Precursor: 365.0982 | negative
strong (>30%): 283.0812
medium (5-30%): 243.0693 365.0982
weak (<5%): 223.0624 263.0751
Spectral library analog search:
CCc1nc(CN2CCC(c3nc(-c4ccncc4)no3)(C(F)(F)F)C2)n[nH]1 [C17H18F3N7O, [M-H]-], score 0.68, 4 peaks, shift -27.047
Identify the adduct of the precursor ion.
[M-H]-
Formulas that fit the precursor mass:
C13H22ClF3O6 (-0.6 ppm), C15H13F3N6O2 (+0.7 ppm), C12H23ClN6OS2 (-2.3 ppm), C15H18F4N2O2S (+8.1 ppm); 131 CHNOPSFCl formulas within 10 ppm
Assigned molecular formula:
C15H13F3N6O2
Exercise: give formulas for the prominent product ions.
283.0812 C12H10F3N4O-, 243.0693 C12H8FN4O-
In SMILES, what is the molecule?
FC(F)(F)C1(c2nc(-c3ccccn3)no2)CCN(Cc2cnon2)C1
Instrument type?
Bruker timsTOF Pro 2
Collision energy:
20 eV
Collision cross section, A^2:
176.7
